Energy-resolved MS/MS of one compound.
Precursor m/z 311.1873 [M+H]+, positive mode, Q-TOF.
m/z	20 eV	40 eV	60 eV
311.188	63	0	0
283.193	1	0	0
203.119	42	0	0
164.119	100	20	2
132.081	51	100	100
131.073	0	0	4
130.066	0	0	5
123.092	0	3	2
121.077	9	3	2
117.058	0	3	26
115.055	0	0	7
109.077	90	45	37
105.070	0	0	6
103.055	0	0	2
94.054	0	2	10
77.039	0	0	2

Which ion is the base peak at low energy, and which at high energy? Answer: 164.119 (C9H14N3+) and 132.081 (C9H10N+), respectively.
Formula: C18H22N4O
Smiles: CC(C(=O)N1CCc2ccccc21)N1CCc2c(ncn2C)C1
